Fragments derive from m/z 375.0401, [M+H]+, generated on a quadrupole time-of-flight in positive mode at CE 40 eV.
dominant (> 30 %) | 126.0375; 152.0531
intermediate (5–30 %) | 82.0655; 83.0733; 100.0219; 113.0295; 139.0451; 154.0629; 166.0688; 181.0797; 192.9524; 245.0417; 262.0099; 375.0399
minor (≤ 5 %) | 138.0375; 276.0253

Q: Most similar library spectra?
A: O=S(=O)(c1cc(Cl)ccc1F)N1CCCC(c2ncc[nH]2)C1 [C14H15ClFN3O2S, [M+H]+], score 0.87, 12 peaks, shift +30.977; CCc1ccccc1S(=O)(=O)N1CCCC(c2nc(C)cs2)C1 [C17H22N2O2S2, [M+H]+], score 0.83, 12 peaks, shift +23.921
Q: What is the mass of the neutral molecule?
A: 374.0326
Q: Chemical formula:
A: C15H16ClFN2O2S2
Q: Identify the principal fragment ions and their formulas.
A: 152.0531 C8H10NS+, 126.0375 C6H8NS+, 100.0219 C4H6NS+
Q: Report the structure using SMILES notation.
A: Cc1csc(C2CCCN(S(=O)(=O)c3c(F)cccc3Cl)C2)n1
